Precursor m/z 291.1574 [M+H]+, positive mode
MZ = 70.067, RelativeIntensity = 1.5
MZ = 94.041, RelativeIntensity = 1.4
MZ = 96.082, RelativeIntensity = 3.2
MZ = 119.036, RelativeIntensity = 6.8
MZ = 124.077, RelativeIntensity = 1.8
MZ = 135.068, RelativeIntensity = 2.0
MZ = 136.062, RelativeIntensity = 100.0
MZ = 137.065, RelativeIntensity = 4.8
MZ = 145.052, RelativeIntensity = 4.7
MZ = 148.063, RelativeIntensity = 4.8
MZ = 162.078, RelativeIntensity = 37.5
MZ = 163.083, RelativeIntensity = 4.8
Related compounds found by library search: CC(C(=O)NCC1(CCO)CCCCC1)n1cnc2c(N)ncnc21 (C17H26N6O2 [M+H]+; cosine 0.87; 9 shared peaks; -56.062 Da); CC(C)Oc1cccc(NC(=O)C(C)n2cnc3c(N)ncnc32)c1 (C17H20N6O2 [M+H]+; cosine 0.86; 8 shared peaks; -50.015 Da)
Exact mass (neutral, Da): 290.1491
Which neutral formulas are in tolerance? C8H21F3N6S (+0.3 ppm), C13H18N6O2 (+3.4 ppm), C10H22ClF3N4 (+5.6 ppm), C8H18F4N6O (+7.9 ppm); 21 CHNOPSFCl formulas within 10 ppm
Predicted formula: C13H18N6O2
Single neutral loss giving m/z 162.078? C6H11NO2
Fingerprint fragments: 136.062 = protonated adenine
Which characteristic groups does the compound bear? amide, methoxy, imidazole, pyrimidine
Putative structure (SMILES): COCC1(NC(=O)C(C)n2cnc3c(N)ncnc32)CC1
Instrument: Bruker timsTOF Pro 2
Which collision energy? 40 eV
CCS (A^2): 173.4
